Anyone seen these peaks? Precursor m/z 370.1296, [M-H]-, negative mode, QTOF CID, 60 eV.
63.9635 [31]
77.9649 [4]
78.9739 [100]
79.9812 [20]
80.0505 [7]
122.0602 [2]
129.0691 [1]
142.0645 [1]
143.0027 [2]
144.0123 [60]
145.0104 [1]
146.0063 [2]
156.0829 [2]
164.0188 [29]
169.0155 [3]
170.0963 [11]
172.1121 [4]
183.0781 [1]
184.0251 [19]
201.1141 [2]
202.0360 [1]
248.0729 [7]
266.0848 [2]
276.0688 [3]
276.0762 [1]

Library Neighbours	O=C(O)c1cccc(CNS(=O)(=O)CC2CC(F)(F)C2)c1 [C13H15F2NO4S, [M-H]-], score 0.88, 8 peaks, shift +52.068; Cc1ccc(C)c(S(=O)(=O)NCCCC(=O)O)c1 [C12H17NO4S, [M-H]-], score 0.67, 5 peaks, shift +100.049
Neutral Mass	371.1367
Formula	C18H23F2NO3S
Precursor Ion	C18H22F2NO3S-
Fragments	144.0123 C5H6NO2S-, 78.9739 HNO2S-, 63.9635 O2S-
Name	1-(3,3-difluorocyclobutyl)-N-{1,3-dihydrospiro[indene-2,4'-oxan]-3-yl}methanesulfonamide
Smiles	O=S(=O)(CC1CC(F)(F)C1)NC1c2ccccc2CC12CCOCC2
